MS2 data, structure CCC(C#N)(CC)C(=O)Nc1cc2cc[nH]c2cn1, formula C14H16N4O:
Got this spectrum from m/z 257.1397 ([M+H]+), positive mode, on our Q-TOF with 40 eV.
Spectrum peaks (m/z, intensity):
LARGE (>30%): 117.045 [C7H5N2+]; 160.052 [C8H6N3O+]
MEDIUM (5-30%): 133.064; 213.078 [C11H9N4O+]; 106.053 [C6H6N2+]; 90.035 [C6H4N+]
SMALL (<5%): 135.056; 195.067 [C11H7N4+]
Collision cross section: 163.4
